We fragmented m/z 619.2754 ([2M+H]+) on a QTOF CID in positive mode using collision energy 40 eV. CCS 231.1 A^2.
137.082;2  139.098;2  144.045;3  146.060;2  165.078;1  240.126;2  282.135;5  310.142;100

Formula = C15H15N7O
Precursor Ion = C30H31N14O2+
Groups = amide, benzene ring
Smiles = Cc1nnc2n1CCN(C(=O)c1cn(-c3ccccc3)nn1)C2
